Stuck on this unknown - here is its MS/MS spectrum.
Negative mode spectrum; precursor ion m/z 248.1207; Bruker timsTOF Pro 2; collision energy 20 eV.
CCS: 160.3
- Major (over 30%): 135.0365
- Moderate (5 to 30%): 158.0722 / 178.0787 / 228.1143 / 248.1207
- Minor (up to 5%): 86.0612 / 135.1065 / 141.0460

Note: [M-H]- assumed; M = 248.1207 + 1.0073 = 249.1280 Da.
10 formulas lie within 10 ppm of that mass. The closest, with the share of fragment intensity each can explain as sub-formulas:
C13H16FN3O +0.9 ppm, 100%
C12H21ClFNO -6.4 ppm, 97%
C6H13F2N9 +7.1 ppm, 100%
C8H19N5O2S +8.2 ppm, 85%
Fragment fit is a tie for C13H16FN3O and C6H13F2N9. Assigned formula C13H16FN3O (+0.9 ppm, RDBE 7).
The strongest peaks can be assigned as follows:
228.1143 C13H14N3O-, loss of hydrogen fluoride (FH)
178.0787 C9H9FN3-, loss of C4H6O
158.0722 C9H8N3-, loss of C4H7FO
135.0365 C7H4FN2-, loss of C6H11NO
Fragment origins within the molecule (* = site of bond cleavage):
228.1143 *c1cc(C#N)ccc1NCCNC(=O)C(C)C
178.0787 *NCCNc1ccc(C#N)cc1F
158.0722 *NCCNc1ccc(C#N)cc1*
135.0365 *Nc1ccc(C#N)cc1F
Compound: CC(C)C(=O)NCCNc1ccc(C#N)cc1F; Formula: C13H16FN3O
